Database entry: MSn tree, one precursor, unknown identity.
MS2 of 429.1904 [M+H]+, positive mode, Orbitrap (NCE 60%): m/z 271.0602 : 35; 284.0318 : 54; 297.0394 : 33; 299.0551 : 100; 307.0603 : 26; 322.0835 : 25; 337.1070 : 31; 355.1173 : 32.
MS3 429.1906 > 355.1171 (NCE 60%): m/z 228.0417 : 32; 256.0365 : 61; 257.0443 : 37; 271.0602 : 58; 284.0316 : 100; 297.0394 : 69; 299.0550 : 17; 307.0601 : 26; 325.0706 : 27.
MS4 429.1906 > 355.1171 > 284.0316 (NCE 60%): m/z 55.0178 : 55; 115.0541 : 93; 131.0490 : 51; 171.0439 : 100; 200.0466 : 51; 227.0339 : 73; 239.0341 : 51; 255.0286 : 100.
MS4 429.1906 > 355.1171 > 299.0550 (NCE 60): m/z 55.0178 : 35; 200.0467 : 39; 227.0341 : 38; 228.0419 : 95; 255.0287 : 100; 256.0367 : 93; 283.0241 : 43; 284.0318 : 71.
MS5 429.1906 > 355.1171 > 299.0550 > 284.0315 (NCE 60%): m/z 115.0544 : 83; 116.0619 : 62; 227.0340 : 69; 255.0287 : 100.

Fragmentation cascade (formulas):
C24H29O7+ -(C4H10O)-> C20H19O6+ -(C5H11)-> C15H8O6+
C24H29O7+ -(C4H10O)-> C20H19O6+ -(C4H8)-> C16H11O6+ -(CH3)-> C15H8O6+
{"formula": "C24H28O7", "class": "Organoheterocyclic compounds > Benzopyrans", "np_class": "Shikimates and Phenylpropanoids; Xanthones; Plant xanthones", "name": "Cratoxylone", "smiles": "COc1c(O)cc2oc3cc(O)c(CCC(C)(C)O)c(O)c3c(=O)c2c1CC=C(C)C"}
